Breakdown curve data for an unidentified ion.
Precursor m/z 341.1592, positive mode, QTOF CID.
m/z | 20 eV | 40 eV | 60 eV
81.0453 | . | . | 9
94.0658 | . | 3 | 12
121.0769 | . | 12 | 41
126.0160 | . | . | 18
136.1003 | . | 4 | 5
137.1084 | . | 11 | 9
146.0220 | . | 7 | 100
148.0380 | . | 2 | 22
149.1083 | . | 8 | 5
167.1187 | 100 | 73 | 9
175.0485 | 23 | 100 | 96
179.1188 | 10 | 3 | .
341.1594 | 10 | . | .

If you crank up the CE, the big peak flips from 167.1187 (C9H15N2O+) to 146.0220 (C6H3F3N+).
Adduct: [M+H]+
Formula: C16H19F3N4O
Smiles: CCn1nccc1C1OCCC1CNc1cc(C(F)(F)F)ccn1
